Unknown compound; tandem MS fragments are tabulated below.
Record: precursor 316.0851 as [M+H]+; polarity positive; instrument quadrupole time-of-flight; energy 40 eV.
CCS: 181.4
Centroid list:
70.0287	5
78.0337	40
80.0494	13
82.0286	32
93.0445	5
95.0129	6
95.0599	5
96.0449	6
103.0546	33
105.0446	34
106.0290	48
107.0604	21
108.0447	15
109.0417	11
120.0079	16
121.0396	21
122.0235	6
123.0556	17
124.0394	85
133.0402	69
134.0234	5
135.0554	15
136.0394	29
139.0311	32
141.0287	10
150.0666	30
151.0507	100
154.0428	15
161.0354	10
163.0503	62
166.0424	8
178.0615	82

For [M+H]+ the neutral molecule weighs 316.0851 - 1.0073 = 315.0778.
Exam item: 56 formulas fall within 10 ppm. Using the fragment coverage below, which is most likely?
C11H11F2N5O4 -0.3 ppm, 100%
C16H14ClN3O2 +1.2 ppm, 100%
C15H14N3O3P +1.7 ppm, 100%
C14H10FN5O3 +3.4 ppm, 100%
Product-ion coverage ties C16H14ClN3O2 with C11H11F2N5O4; formula assigned as C16H14ClN3O2 (+1.2 ppm, RDBE 11).
Reading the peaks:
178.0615 C8H8N3O2+, loss of C8H7Cl
163.0503 C8H7N2O2+, loss of C8H8ClN
150.0666 C7H8N3O+, loss of C9H7ClO
139.0311 C8H8Cl+, loss of C8H7N3O2
133.0402 C7H5N2O+, loss of C9H10ClNO
105.0446 C6H5N2+, loss of C10H10ClNO2
103.0546 C8H7+, loss of C8H8ClN3O2
Give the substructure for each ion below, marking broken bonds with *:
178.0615 *NC(=O)c1cnc2onc(C)c2c1
163.0503 *C(=O)c1cnc2onc(C)c2c1
139.0311 *C(C)c1ccc(Cl)cc1
133.0402 *c1cnc2onc(C)c2c1
Match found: C16H14ClN3O2 / Clc1ccc(C(C)NC(=O)c2cnc3onc(C)c3c2)cc1
